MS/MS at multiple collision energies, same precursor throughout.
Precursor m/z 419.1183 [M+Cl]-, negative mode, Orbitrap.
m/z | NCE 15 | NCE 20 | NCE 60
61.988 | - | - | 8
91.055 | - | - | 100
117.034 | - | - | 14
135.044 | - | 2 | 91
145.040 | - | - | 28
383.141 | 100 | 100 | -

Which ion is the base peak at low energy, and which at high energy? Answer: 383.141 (C21H20FN2O4-) and 91.055 (C7H7-), respectively.
{"fragments": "383.141 C21H20FN2O4-; 135.044 C8H7O2-; 117.034 C8H5O-; 91.055 C7H7-", "formula": "C21H21FN2O4", "smiles": "O=C(Cc1cccc(C(=O)O)c1)NC1CCN(C(=O)c2ccccc2F)CC1"}
